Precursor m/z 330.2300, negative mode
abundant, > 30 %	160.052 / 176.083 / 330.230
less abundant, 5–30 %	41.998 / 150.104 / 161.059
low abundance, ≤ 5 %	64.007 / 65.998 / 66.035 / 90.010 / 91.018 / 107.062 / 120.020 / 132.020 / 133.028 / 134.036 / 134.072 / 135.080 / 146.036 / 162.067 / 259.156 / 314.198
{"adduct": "[M-H]-", "candidate_formulas": "C18H29N5O (+0.2 ppm), C13H29F4N5 (+4.1 ppm), C17H33NO5 (+4.2 ppm), C16H34N3O2P (-4.8 ppm); 6 CHNOPSFCl formulas within 5 ppm", "formula": "C18H29N5O", "smiles": "CC(C)(C)c1ncc(NC(=O)N2CCCC(N3CCCC3)C2)cn1", "instrument": "Orbitrap ID-X, MSn scans merged into one pseudo-MS2", "collision_energy": "merged NCE 20/40/60"}
